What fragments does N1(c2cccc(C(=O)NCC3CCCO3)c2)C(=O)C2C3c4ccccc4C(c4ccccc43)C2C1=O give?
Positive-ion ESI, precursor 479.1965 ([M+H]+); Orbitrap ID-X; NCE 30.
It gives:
84.0806|39 C5H10N+
85.0645|119 C5H9O+
179.0855|35 C14H11+
200.0342|777 C11H6NO3+
217.0609|104 C11H9N2O3+
283.1091|28 C16H15N2O3+
301.1186|966 C16H17N2O4+
378.1123|1000 C25H16NO3+
395.1388|24 C25H19N2O3+
479.1965|300 C30H27N2O4+
